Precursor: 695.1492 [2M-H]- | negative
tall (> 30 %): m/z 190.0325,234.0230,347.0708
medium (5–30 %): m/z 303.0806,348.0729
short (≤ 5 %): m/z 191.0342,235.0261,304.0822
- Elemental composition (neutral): C16H16N2O5S
- Write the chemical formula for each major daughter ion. 347.0708 C16H15N2O5S-; 303.0806 C15H15N2O3S-
- Moieties: carboxylic acid, amide, methoxy, benzene ring, morpholine, thiazole
- Any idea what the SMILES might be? COc1ccc(-c2nc(C(=O)N3CCOCC3C(=O)O)cs2)cc1
- MS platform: Bruker timsTOF Pro 2
- Which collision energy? 20/40/60 eV combined
- Collision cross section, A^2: 236.7
